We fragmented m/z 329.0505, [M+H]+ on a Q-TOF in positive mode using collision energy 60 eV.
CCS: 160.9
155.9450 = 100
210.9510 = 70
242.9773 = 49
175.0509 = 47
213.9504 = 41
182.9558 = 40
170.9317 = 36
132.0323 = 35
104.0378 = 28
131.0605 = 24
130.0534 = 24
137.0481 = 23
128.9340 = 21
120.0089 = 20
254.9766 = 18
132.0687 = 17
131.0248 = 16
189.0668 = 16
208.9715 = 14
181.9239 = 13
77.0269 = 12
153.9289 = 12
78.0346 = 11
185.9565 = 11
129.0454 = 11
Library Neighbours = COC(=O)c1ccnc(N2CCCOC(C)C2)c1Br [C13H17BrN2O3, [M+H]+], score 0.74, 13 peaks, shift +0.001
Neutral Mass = 328.0423
Formula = C13H17BrN2O3
Fragments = 242.9773 C8H8BrN2O2+, 213.9504 C7H5BrNO2+, 210.9510 C7H4BrN2O+, 175.0509 C9H7N2O2+, 155.9450 C5H3BrN+
Groups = ester; methoxy; pyridine; piperidine; aryl bromide
Smiles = COC(=O)c1ccnc(N2CCC(OC)CC2)c1Br
